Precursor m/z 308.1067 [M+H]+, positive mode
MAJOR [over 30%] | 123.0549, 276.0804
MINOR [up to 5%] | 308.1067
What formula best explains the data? C14H17N3O3S. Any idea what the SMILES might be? CCn1cc(C(=O)Nc2sc(C)c(C)c2C(=O)OC)cn1. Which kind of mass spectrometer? Orbitrap ID-X. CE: NCE 20.
